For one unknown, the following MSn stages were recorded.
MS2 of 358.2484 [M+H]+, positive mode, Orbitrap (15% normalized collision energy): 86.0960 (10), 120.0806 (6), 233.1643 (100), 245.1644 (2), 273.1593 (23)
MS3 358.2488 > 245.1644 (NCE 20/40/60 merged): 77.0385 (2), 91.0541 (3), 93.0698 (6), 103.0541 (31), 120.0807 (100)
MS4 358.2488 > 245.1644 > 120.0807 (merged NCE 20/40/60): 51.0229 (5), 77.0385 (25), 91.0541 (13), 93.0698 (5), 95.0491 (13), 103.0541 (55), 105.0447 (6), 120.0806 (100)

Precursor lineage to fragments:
C21H32N3O2+ -(C6H11NO)-> C15H21N2O+ -(C7H11NO)-> C8H10N+
- From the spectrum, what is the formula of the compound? C21H31N3O2
- Report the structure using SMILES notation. O=C(NC1CCCCC1)NC(Cc1ccccc1)C(=O)N1CCCCC1
